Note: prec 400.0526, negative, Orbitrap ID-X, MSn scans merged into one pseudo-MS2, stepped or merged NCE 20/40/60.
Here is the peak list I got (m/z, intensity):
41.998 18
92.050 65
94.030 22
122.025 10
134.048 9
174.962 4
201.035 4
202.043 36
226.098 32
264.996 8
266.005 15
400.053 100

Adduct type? [M-H]-
Formula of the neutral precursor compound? C19H16ClN3O3S
Class-specific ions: 41.998 = cyanate
What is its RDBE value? 13
Annotation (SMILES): O=C(NCc1ccccn1)c1ccc(NS(=O)(=O)c2cccc(Cl)c2)cc1
